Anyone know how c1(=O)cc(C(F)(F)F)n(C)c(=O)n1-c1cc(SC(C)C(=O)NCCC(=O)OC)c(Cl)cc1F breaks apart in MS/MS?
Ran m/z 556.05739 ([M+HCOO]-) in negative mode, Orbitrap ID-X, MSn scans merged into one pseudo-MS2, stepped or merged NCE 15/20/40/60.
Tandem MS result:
> 30 %:
44.99777, 556.05621
5–30 %:
68.99558, 102.00159, 124.03779, 130.01061, 150.01675, 168.02747, 455.04485, 466.06012, 510.05084, 512.06696
